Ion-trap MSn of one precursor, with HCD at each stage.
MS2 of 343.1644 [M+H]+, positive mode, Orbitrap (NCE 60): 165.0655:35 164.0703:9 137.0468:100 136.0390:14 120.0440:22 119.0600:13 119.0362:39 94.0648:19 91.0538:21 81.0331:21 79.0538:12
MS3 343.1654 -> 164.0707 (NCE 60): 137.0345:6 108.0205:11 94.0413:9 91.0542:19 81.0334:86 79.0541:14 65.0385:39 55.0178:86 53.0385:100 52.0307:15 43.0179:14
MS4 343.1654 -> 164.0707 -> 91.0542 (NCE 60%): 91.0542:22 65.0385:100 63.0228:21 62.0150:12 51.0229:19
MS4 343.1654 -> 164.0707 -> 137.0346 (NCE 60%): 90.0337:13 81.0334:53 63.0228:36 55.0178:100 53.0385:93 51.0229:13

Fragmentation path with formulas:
C19H23N2O4+ -(C10H13NO2)-> C9H10NO2+ -(C2H3NO2)-> C7H7+
Which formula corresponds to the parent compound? C19H22N2O4
Suggested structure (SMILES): c1(NN=Cc2ccc(OC(C)C)c(OCC)c2)ccccc1C(=O)O
